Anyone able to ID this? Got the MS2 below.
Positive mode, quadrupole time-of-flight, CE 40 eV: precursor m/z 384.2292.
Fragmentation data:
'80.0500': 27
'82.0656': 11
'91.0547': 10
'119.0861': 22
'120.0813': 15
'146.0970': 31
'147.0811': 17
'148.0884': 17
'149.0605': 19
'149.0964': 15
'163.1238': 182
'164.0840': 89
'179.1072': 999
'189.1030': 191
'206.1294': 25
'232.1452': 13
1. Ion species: [M+H]+
2. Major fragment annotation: 189.1030 C11H13N2O+, 179.1072 C11H15O2+, 163.1238 C10H15N2+, 146.0970 C10H12N+
3. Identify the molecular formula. C22H29N3O3
4. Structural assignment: C(C)(NC(=O)N1CCC(c2ccncc2)CC1)c1ccc(OC)c(OC)c1C
